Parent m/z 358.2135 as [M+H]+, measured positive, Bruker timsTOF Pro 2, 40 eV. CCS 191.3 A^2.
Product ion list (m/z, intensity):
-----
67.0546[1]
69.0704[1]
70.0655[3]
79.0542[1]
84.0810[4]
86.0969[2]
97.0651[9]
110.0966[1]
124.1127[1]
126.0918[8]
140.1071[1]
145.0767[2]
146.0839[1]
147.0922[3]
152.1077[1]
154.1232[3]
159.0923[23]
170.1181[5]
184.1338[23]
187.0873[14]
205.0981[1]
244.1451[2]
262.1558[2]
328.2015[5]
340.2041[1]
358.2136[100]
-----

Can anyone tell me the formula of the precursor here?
C20H28N3O3+
Assigned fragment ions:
187.0873 C11H11N2O+, 184.1338 C10H18NO2+, 159.0923 C10H11N2+
Elemental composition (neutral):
C20H27N3O3
Rings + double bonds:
9
Functional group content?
amide; benzene ring; morpholine; imidazole
Compound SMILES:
CCc1nc2ccccc2n1CC(=O)N1CC(C)OC2(CCOCC2)C1
